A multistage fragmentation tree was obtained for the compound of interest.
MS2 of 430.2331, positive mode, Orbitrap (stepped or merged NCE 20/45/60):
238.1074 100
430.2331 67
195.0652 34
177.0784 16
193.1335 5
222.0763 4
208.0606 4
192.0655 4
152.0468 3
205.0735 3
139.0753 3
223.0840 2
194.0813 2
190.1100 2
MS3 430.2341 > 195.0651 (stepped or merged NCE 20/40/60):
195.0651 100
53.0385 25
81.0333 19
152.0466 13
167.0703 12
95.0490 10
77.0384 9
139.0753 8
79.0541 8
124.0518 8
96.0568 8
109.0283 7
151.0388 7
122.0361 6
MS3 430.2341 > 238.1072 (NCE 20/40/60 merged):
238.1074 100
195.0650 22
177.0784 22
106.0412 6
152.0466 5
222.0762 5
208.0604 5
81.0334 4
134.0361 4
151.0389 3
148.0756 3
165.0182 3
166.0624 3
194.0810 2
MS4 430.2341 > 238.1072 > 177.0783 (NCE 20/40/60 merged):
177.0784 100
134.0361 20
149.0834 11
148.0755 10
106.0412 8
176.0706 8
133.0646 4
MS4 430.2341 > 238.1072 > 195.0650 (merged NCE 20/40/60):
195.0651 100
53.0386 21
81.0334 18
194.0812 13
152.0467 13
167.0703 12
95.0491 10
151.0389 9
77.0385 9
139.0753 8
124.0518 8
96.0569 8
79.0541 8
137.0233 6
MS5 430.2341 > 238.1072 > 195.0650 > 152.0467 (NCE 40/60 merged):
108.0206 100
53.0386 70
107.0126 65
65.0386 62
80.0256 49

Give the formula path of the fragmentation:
C23H32N3O5+ -(C13H21N3O)-> C10H11O4+
C23H32N3O5+ -(C11H16N2O)-> C12H16NO4+ -(C2H5O2)-> C10H11NO2+
C23H32N3O5+ -(C11H16N2O)-> C12H16NO4+ -(C2H5N)-> C10H11O4+ -(C2H3O)-> C8H8O3+
{"adduct": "[M+H]+", "formula": "C23H31N3O5", "smiles": "COc1ccccc1N1CCN(CCNC(=O)c2cc(OC)c(OC)c(OC)c2)CC1"}
